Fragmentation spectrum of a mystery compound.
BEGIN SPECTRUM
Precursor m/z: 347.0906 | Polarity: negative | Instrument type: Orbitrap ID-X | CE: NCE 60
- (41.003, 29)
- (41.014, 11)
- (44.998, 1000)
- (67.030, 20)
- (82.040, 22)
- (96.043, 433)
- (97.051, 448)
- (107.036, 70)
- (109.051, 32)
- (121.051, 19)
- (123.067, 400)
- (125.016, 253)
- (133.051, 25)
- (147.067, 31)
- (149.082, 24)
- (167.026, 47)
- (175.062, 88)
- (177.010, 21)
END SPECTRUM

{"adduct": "[M+HCOO]-", "formula": "C15H15ClN4O", "smiles": "Cc1nc(NCc2ccc(-c3cccc(Cl)c3C)o2)n[nH]1"}
